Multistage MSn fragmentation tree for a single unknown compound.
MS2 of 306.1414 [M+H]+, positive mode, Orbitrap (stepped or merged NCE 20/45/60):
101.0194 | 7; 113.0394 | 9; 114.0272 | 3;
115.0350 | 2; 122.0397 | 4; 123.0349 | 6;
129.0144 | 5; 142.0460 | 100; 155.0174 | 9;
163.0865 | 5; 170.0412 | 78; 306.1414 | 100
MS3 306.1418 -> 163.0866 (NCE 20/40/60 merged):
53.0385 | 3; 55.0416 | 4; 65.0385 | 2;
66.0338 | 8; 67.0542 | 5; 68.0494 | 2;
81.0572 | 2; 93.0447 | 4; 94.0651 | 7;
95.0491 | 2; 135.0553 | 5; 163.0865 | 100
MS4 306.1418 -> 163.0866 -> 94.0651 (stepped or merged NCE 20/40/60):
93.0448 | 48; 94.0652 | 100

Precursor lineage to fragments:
C16H18F2N3O+ -(C7H7F2N)-> C9H11N2O+
- Based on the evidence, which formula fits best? C16H17F2N3O
- Enter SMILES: CN(C(=O)c1c2c(nn1C)CCCC2)c1cc(F)ccc1F
